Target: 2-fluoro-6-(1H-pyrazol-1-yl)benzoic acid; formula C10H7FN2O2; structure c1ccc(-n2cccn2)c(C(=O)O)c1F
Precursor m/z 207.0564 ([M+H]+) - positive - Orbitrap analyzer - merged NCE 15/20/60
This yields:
189.046 999
134.040 176
107.029 164
114.034 88
207.056 69
122.016 46
148.019 44
141.045 34
92.026 28
181.041 23
163.030 23
162.035 22
